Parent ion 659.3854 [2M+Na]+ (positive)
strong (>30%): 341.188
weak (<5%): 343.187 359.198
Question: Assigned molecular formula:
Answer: C15H30N2O3S
Question: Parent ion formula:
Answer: C30H60N4NaO6S2+
Question: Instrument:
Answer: Bruker timsTOF Pro 2
Question: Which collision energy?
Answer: 40 eV
Question: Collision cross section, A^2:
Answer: 270.6
